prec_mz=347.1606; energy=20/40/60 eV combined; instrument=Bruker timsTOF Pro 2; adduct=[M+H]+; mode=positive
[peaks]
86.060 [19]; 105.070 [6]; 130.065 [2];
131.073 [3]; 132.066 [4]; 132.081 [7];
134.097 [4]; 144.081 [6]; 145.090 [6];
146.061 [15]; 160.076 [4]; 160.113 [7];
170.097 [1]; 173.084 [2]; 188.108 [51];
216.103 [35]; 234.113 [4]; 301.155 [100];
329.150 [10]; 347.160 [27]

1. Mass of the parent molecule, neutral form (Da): 346.1529
2. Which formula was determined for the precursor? C18H23N2O5+
3. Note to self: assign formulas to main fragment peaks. 301.155 C17H21N2O3+; 216.103 C13H14NO2+; 188.108 C12H14NO+; 146.061 C9H8NO+; 86.060 C4H8NO+
4. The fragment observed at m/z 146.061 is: C9H8NO+
5. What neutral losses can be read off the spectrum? CH2O2 (formic acid (or H2O + CO)) to 301.155
6. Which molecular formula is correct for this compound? C18H22N2O5
7. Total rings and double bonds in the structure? 9
8. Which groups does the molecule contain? carboxylic acid; amide; lactam; benzene ring; morpholine
9. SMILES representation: Cc1ccc(N2CCC(C(=O)N3CCOCC3C(=O)O)C2=O)cc1C
